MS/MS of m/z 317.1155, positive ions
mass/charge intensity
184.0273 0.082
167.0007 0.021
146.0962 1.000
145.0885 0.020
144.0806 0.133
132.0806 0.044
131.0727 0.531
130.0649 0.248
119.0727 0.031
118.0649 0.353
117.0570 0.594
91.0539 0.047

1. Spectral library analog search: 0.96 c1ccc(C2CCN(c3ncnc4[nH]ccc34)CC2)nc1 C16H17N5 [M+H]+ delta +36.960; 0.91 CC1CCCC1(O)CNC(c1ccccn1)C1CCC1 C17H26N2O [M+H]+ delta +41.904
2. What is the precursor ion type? [M+H]+
3. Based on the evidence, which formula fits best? C16H17ClN4O
4. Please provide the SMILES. NC(=O)c1cnc(N2CCC(c3ccccn3)CC2)c(Cl)c1
5. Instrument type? Orbitrap ID-X
6. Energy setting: 60% (normalized)
